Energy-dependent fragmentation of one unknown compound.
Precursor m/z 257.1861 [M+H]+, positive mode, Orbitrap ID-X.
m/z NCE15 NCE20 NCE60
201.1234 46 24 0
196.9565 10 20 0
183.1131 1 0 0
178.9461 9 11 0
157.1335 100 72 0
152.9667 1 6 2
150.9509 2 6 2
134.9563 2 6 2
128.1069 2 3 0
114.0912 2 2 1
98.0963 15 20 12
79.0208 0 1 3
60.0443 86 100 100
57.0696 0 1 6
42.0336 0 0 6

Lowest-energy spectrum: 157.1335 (C8H17N2O+) on top. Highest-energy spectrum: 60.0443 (C2H6NO+) on top.
1. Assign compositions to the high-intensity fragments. 201.1234 C9H17N2O3+, 157.1335 C8H17N2O+, 98.0963 C6H12N+, 60.0443 C2H6NO+
2. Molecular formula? C13H24N2O3
3. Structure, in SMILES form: CC(C)(C)OC(=O)N1CCC2(CC1)CC(N)CO2
